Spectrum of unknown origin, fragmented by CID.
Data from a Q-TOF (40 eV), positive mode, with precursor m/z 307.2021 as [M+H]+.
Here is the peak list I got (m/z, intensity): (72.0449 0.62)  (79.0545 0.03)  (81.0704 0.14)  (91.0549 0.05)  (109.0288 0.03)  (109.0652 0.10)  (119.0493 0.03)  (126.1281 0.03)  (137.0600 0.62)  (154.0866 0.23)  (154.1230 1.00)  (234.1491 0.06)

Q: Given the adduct [M+H]+, what is the neutral mass? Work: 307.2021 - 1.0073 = 306.1948 Da.
14 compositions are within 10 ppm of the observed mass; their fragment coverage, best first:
C17H26N2O3 +1.6 ppm, 100%
C12H27ClN6O +4.4 ppm, 85%
C11H27N6O2P +4.9 ppm, 75%
C10H23FN8O2 +6.6 ppm, 75%
Scoring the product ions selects C17H26N2O3 (mass error +1.6 ppm, RDBE 6).
Fragment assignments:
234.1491 C14H20NO2+, loss of C3H7NO
154.1230 C9H16NO+, loss of C8H11NO2
154.0866 C8H12NO2+, loss of C9H15NO
137.0600 C8H9O2+, loss of C9H18N2O
109.0652 C7H9O+, loss of C10H18N2O2
91.0549 C7H7+, loss of C10H20N2O3
81.0704 C6H9+, loss of C11H18N2O3
79.0545 C6H7+, loss of C11H20N2O3
72.0449 C3H6NO+, loss of C14H21NO2
Final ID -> CC(C)c1ccoc1C(=O)NC1CCCC(C(=O)N(C)C)C1 | C17H26N2O3
Isomers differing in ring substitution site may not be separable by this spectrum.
